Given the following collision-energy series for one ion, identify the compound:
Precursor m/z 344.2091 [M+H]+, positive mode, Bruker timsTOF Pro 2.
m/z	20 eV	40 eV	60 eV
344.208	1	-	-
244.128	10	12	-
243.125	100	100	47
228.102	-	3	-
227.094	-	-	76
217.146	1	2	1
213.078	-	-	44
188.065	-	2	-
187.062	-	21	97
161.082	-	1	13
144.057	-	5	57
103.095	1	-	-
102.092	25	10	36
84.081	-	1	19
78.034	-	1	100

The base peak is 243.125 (C13H15N4O+) when the collision energy is low and 78.034 (C5H4N+) when it is high.
{"formula": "C18H25N5O2", "smiles": "CC(C)(C)c1cc(NC(=O)N2CCCC2CO)n(-c2ccccn2)n1", "name": "N-[3-tert-butyl-1-(pyridin-2-yl)-1H-pyrazol-5-yl]-2-(hydroxymethyl)pyrrolidine-1-carboxamide"}
